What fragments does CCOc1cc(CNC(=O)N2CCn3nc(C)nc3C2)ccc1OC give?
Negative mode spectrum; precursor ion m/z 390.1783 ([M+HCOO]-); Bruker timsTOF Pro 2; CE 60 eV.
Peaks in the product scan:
'82.0414' '0.12' (C3H4N3-), '95.0492' '1.00' (C6H7O-), '96.0567' '0.19' (C4H6N3-), '110.0727' '0.04' (C5H8N3-), '134.0237' '0.04', '135.0651' '0.05', '137.0834' '0.37' (C6H9N4-), '163.0275' '0.06'
